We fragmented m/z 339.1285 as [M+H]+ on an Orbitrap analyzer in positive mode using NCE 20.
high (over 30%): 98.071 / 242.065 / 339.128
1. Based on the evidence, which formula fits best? C15H19FN4O2S
2. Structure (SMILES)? CCn1cnnc1C1CCCCN1S(=O)(=O)c1ccccc1F
3. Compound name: 2-(4-ETHYL-4H-1,2,4-TRIAZOL-3-YL)-1-(2-FLUOROBENZENESULFONYL)PIPERIDINE
